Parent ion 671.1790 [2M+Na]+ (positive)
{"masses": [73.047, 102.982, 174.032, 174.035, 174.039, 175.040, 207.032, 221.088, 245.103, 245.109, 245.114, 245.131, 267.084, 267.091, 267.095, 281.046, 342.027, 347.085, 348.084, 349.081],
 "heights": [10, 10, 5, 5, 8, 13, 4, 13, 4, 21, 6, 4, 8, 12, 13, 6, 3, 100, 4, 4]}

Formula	C15H17FN2O3S
Fragments	267.091 C14H13FN2NaO+, 245.109 C14H14FN2O+, 102.982 CH4NaO2S+
Smiles	CC(C)(CNC(=O)c1cnc2ccc(F)cc2c1)S(C)(=O)=O
Instrument	Bruker timsTOF Pro 2
Collision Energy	60 eV
Ccs	240.2
